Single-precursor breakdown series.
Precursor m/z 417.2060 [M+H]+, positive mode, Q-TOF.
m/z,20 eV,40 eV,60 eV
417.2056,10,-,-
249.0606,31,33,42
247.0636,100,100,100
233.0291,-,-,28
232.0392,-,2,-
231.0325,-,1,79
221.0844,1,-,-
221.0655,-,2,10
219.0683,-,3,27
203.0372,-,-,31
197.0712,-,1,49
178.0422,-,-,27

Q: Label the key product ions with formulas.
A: 247.0636 C13H12ClN2O+, 231.0325 C12H8ClN2O+, 219.0683 C12H12ClN2+, 203.0372 C11H8ClN2+, 197.0712 C12H9N2O+
Q: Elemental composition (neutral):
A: C22H29ClN4O2
Q: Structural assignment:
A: CC(C)C(=O)N1CCC(NC(=O)c2cnn(-c3cccc(Cl)c3)c2C(C)C)CC1
